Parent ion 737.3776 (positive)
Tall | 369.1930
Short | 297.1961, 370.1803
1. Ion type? [2M+H]+
2. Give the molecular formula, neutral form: C20H24N4O3
3. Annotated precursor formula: C40H49N8O6+
4. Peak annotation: 369.1930 C20H25N4O3+
5. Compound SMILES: Cc1ccc(C2CC2C(=O)N2CCCC(n3cc(C(=O)O)nn3)C2)cc1C
6. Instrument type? Bruker timsTOF Pro 2
7. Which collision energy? 20 eV
8. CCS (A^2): 271.7
